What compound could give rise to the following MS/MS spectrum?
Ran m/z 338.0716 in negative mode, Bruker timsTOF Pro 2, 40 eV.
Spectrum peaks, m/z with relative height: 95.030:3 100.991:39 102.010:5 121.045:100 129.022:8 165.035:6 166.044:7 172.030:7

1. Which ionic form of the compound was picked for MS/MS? [M-H]-
2. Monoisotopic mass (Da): 339.0786
3. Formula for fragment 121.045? C8H6F-
4. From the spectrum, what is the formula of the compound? C15H15ClFN3O3
5. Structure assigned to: 3-[(4-chloro-1-ethyl-1H-pyrazol-5-yl)formamido]-3-(4-fluorophenyl)propanoic acid
6. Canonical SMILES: CCn1ncc(Cl)c1C(=O)NC(CC(=O)O)c1ccc(F)cc1
